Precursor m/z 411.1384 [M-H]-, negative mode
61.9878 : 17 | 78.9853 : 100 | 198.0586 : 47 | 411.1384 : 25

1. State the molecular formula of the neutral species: C22H24N2O4S
2. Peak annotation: 198.0586 C9H12NO2S-; 78.9853 CH3O2S-
3. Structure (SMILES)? Cc1ccc(N(Cc2ccc(C(=O)NCc3ccco3)cc2)S(C)(=O)=O)cc1C
4. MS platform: Orbitrap ID-X
5. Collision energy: NCE 20
